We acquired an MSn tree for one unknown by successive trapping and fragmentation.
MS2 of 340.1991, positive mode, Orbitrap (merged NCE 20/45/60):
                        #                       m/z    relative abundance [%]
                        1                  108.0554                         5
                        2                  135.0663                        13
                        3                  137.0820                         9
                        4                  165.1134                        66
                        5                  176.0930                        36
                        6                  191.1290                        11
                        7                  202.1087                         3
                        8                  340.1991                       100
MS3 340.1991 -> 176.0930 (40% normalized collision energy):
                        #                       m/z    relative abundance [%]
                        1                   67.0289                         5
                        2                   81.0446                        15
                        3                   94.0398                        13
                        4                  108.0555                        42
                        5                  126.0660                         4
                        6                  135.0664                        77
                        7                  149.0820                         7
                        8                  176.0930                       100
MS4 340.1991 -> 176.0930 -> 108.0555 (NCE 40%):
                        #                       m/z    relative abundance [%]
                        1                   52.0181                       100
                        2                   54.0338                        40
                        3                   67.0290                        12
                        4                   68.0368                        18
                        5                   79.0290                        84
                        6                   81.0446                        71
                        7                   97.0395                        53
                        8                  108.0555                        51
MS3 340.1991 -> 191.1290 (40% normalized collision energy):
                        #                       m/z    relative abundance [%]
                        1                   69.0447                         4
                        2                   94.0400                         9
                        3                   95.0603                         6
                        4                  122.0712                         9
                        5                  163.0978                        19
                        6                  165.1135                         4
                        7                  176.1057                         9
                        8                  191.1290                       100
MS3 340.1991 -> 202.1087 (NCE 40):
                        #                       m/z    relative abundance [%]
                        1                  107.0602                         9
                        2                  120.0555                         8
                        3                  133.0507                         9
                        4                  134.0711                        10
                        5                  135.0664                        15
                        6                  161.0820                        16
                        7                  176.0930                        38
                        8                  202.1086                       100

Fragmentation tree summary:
C16H22N9+ -(C8H12N4)-> C8H10N5+ -(C3H4N2)-> C5H6N3+
C16H22N9+ -(C6H7N5)-> C10H15N4+
C16H22N9+ -(C6H10N4)-> C10H12N5+
Q: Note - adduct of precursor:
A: [M+H]+
Q: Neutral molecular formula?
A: C16H21N9
Q: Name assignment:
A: N-ethyl-2-(4-{3-methyl-[1,2,4]triazolo[4,3-a]pyrazin-8-yl}piperazin-1-yl)pyrimidin-4-amine
Q: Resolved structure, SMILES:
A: CCNc1ccnc(N2CCN(c3nccn4c(C)nnc34)CC2)n1
